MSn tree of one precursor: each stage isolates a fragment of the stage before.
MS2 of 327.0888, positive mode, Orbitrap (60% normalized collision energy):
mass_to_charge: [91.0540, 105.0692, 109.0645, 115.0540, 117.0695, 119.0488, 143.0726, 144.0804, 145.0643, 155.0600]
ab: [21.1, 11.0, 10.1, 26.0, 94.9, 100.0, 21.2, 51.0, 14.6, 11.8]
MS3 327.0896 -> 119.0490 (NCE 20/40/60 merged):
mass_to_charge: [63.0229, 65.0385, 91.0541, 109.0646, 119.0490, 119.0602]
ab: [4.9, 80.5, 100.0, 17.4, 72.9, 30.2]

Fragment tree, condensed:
C18H16ClN2O2+ -(C10H9ClN2O)-> C8H7O+
1. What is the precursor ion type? [M+H]+
2. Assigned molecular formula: C18H15ClN2O2
3. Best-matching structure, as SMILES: Cc1ccc(-c2cc(CC(=O)Nc3ccc(Cl)cc3)no2)cc1
